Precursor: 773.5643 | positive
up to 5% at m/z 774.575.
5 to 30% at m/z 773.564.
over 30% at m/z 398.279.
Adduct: [2M+Na]+
Formula: C22H37N3O2
Instrument: Bruker timsTOF Pro 2
Collision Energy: 20 eV
Ccs: 276.6
